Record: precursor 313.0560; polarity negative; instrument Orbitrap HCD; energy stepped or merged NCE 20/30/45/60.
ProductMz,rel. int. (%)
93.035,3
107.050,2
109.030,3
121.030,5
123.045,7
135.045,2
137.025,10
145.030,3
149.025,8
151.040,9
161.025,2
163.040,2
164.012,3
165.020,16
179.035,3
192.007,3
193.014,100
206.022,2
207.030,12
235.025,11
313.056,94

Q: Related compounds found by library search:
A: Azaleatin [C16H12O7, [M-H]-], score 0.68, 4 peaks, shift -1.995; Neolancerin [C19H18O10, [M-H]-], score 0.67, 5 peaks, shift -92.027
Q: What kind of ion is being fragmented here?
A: [M-H]-
Q: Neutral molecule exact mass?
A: 314.0638
Q: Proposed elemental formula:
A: C13H14O9
Q: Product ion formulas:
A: 235.025 C11H7O6-; 207.030 C10H7O5-; 193.014 C9H5O5-; 165.020 C8H5O4-; 137.025 C7H5O3-
Q: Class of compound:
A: Benzenoids > Benzene and substituted derivatives
Q: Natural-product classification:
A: Shikimates and Phenylpropanoids; Coumarins
Q: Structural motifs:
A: lactone, phenol, alcohol, benzene ring
Q: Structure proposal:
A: C12OC(=O)c3cc(O)c(O)c(O)c3C1OC(CO)C(O)C2O
Q: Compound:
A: Norbergenin
Q: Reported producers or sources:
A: Ardisia japonica, Mallotus philippinensis, Mallotus japonicus, among others
